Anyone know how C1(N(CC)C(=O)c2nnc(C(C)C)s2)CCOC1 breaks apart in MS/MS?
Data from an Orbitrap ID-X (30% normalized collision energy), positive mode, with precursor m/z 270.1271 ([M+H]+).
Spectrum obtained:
270.1273	100
142.0863	85
129.0481	83
71.0491	62
74.0600	46
98.0965	41
200.0853	36
114.0550	16
242.0961	13
43.0543	11
213.0694	11
69.0335	10
